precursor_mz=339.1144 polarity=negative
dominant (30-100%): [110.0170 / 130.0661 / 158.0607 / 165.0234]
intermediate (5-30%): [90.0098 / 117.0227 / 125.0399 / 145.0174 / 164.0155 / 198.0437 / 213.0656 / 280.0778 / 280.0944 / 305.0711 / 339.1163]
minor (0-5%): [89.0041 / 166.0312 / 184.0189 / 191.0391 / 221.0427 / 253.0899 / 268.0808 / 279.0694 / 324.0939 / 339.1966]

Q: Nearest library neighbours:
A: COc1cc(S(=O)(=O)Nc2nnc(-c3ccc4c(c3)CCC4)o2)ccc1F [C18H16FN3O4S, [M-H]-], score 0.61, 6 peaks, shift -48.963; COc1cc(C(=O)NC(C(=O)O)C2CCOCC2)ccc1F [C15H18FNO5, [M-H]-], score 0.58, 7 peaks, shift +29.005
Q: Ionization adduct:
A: [M-H]-
Q: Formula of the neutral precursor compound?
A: C19H17FN2O3
Q: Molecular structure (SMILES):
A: COc1cc(C(=O)NCc2cc3ccccc3n(C)c2=O)ccc1F
Q: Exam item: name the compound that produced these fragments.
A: 4-fluoro-3-methoxy-N-[(1-methyl-2-oxo-1,2-dihydroquinolin-3-yl)methyl]benzamide
Q: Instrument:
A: Bruker timsTOF Pro 2
Q: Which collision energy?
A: 40 eV
Q: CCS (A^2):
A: 187.0
